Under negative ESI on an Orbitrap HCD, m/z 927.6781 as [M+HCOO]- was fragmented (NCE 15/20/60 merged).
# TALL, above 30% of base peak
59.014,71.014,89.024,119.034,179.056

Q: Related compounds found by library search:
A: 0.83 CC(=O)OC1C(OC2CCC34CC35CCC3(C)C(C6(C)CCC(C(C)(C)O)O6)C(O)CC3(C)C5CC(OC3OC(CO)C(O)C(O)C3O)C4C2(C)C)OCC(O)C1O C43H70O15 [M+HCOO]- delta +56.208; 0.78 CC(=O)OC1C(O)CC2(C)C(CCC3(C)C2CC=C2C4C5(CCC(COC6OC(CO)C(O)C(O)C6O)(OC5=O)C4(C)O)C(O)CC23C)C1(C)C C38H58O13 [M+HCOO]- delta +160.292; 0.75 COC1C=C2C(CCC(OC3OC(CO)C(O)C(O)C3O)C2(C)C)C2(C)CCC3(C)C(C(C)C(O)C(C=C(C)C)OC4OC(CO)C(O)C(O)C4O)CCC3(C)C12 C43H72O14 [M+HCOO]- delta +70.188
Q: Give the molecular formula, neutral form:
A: C51H94O11
Q: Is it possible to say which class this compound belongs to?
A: Polyterpenoids
Q: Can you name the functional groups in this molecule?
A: alcohol, glycoside, prenyl
Q: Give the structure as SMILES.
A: CC(C)=CCCC(C)(O)CCCC(C)(O)CCCC(C)(O)CCCC(C)(O)CCCC(C)(O)CCCC(C)=CCCC(C)=CCCC(C)=CCOC1OC(CO)C(O)C(O)C1O
